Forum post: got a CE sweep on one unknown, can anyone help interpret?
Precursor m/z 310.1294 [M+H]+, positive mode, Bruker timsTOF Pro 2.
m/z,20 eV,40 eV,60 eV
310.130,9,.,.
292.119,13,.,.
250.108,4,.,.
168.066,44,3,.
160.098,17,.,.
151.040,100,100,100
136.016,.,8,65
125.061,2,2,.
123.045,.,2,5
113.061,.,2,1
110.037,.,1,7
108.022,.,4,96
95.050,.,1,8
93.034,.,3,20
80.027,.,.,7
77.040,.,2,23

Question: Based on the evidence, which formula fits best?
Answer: C15H19NO6
Question: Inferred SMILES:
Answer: COc1cccc(C(=O)NC2(CC(=O)O)CCOCC2)c1O
